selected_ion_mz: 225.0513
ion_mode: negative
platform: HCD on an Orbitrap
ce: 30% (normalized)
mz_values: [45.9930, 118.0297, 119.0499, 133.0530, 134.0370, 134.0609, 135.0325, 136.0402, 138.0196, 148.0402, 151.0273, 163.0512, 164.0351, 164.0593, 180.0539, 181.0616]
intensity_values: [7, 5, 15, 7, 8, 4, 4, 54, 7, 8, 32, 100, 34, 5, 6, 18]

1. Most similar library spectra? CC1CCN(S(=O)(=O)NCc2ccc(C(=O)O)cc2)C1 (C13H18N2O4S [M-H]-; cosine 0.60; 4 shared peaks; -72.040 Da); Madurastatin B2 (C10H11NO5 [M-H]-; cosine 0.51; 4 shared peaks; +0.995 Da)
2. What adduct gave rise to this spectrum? [M-H]-
3. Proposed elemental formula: C9H10N2O5
4. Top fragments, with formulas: 181.0616 C8H9N2O3-, 164.0351 C8H6NO3-, 163.0512 C8H7N2O2-, 151.0273 C7H5NO3-, 136.0402 C7H6NO2-
5. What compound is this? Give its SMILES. O=[N+]([O-])c1cc(CC(N)C(=O)O)ccc1O
6. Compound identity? 3-Nitro-L-tyrosine
